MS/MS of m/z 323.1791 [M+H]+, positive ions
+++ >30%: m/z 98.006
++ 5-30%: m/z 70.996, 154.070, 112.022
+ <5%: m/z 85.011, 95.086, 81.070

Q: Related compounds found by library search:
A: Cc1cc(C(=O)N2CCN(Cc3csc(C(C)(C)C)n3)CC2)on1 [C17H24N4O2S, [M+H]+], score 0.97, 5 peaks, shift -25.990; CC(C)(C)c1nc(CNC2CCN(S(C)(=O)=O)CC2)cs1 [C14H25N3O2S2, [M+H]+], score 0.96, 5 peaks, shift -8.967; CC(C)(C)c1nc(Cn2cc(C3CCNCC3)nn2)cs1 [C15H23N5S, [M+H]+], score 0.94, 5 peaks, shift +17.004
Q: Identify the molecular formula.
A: C17H26N2O2S
Q: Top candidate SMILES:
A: CC(C)(C)c1nc(CN2C(C(=O)O)CC3CCCCC32)cs1
Q: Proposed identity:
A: 1-[(2-tert-butyl-1,3-thiazol-4-yl)methyl]-octahydro-1H-indole-2-carboxylic acid
Q: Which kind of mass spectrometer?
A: Bruker timsTOF Pro 2
Q: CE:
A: 60 eV
Q: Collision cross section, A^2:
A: 173.9
